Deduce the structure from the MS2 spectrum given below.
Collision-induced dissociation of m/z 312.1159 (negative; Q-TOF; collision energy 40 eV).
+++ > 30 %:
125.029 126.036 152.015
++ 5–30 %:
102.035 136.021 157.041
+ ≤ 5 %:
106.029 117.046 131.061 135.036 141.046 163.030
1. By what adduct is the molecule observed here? [M-H]-
2. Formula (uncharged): C17H16FN3O2
3. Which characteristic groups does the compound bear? amide, aniline nitrogen, nitrile, benzene ring, aryl fluoride
4. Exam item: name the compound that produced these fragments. 2-[(4-cyanophenyl)amino]-N-(2-ethoxy-4-fluorophenyl)acetamide
5. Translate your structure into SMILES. CCOc1cc(F)ccc1NC(=O)CNc1ccc(C#N)cc1
